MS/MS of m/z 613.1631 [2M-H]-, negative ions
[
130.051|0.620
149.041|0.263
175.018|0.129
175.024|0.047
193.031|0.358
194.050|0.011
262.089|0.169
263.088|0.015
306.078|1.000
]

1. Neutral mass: 307.0856
2. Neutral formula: C15H14FNO5
3. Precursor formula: C30H27F2N2O10-
4. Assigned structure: O=C(O)C1COCCN1C(=O)Cc1coc2cc(F)ccc12
5. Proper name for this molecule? 4-[2-(6-fluoro-1-benzofuran-3-yl)acetyl]morpholine-3-carboxylic acid
6. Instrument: Bruker timsTOF Pro 2
7. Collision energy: stepped 20/40/60 eV
8. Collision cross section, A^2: 233.0
